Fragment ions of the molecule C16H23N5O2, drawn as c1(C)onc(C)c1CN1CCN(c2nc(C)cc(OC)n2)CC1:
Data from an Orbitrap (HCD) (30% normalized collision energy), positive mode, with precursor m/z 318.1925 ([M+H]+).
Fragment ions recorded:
ms2 = [
    (68.0491, 38),
    (110.0597, 100),
    (140.0815, 3),
    (166.0974, 15),
    (207.1240, 14),
    (209.1398, 29),
    (318.1920, 2)
]
